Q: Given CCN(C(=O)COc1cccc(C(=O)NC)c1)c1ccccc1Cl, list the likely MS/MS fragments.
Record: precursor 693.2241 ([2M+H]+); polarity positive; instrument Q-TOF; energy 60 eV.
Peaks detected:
107.050;3 (C7H7O+),
136.075;4 (C8H10NO+),
154.042;6 (C8H9ClN+),
162.090;4 (C10H12NO+),
164.071;13 (C9H10NO2+),
168.058;10 (C9H11ClN+),
316.074;100 (C17H15ClNO3+)
